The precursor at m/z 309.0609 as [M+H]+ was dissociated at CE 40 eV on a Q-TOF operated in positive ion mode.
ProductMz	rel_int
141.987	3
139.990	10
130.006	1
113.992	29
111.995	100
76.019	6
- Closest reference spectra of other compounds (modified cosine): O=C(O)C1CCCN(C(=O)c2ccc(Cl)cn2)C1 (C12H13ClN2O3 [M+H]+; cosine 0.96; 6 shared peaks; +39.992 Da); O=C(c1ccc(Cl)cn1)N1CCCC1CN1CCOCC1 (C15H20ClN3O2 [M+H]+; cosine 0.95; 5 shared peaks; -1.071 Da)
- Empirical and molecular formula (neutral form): C15H11ClF2N2O
- Structure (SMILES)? O=C(c1ccc(Cl)cn1)N1CCCc2c(F)cc(F)cc21
